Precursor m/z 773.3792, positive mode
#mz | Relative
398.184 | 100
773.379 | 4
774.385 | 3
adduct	[2M+Na]+
neutral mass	375.1947
formula	C23H25N3O2
fragments	398.184 C23H25N3NaO2+
instrument	Bruker timsTOF Pro 2
collision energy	20 eV
ccs	278.5
